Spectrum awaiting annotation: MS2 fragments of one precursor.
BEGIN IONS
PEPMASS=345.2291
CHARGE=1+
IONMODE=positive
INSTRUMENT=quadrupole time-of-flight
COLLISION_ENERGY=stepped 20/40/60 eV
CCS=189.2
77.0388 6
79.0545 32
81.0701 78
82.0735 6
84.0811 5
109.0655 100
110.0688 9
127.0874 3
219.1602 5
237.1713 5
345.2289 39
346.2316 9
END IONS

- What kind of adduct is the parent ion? [M+H]+
- From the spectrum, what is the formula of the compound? C19H28N4O2
- Assigned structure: CCn1cc(CC(=O)NC2CCN(C(=O)C34CCCC3C4)CC2)cn1
